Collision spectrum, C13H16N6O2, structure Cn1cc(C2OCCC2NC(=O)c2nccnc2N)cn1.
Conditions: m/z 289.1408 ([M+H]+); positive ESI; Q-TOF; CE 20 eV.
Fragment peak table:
94.040,0.09 <C4H4N3+>
95.061,1.00 <C5H7N2+>
121.076,0.18 <C7H9N2+>
122.035,0.18 <C5H4N3O+>
123.056,0.08 <C6H7N2O+>
133.076,0.14 <C8H9N2+>
150.103,0.59 <C8H12N3+>
151.087,0.33 <C8H11N2O+>
163.062,0.11 <C7H7N4O+>
168.113,0.17 <C8H14N3O+>
189.077,0.08 <C9H9N4O+>
207.088,0.58 <C9H11N4O2+>
218.104,0.12 <C10H12N5O+>
253.120,0.13 <C13H13N6+>
271.130,0.86 <C13H15N6O+>
289.141,0.38 <C13H17N6O2+>
CCS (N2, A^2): 160.0
